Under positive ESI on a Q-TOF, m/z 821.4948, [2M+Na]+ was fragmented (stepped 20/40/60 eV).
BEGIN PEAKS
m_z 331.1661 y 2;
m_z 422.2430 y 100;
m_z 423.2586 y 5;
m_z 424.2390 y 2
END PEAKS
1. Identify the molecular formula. C23H33N3O3
